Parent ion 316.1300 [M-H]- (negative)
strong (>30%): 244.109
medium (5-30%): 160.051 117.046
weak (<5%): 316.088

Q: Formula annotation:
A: C16H19N3O4
Q: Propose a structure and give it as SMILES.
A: O=C(O)CCN(CC1CCCO1)C(=O)c1ccc2[nH]ncc2c1
Q: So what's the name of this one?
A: 3-[1-(1H-indazol-5-yl)-N-[(oxolan-2-yl)methyl]formamido]propanoic acid
Q: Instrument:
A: Orbitrap ID-X
Q: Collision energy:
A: 30% (normalized)
